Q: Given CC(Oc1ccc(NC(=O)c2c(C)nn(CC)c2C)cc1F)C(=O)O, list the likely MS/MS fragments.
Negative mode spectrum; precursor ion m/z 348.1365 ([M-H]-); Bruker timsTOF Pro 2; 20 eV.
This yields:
M/Z	rel. int.
276.1155	1000
284.1413	22
300.1360	167
328.1307	51
Ion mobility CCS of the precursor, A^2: 176.5
